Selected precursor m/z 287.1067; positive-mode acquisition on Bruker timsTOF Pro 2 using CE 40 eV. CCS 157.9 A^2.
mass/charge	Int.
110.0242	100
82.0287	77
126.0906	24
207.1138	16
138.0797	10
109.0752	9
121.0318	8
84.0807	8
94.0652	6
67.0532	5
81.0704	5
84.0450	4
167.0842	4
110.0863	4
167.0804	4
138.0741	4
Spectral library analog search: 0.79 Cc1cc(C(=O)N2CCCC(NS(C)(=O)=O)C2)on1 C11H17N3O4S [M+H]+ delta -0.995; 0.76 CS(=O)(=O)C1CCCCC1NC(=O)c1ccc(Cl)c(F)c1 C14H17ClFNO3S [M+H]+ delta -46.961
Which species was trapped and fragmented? [M+H]+
Which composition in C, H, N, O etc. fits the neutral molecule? C12H18N2O4S
Anyone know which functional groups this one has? amide; sulfone
Please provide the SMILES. Cc1cc(C(=O)N(C(C)CS(C)(=O)=O)C2CC2)on1
Which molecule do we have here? N-cyclopropyl-N-(1-methanesulfonylpropan-2-yl)-3-methyl-1,2-oxazole-5-carboxamide
